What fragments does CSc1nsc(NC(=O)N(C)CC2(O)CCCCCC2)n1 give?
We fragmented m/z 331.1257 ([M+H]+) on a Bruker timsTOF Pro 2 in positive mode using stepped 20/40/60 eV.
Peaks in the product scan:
above 30% of base peak: 313.115, 173.980, 140.144
5-30%: 331.126, 105.979, 148.001, 109.102, 107.086, 79.055, 205.022
below 5%: 158.155, 91.055, 166.123
